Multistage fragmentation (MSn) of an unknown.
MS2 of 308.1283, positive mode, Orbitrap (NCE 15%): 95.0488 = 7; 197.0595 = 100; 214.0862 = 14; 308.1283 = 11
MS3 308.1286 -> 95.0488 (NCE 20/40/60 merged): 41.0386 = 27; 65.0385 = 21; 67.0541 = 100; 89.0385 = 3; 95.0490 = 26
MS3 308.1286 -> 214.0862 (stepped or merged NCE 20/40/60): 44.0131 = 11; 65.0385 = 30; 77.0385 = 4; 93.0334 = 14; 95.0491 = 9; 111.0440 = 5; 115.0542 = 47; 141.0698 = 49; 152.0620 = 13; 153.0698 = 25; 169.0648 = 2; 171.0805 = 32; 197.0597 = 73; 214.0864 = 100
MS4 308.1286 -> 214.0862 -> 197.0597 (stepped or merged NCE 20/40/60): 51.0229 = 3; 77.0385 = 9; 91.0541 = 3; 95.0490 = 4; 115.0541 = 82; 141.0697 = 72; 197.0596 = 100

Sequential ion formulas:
C19H18NO3+ -(C13H11NO2)-> C6H7O+
C19H18NO3+ -(C6H6O)-> C13H12NO2+ -(H3N)-> C13H9O2+
Q: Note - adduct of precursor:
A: [M+H]+
Q: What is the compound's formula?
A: C19H17NO3
Q: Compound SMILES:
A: O=C(NCCc1ccoc1)c1ccc(Oc2ccccc2)cc1
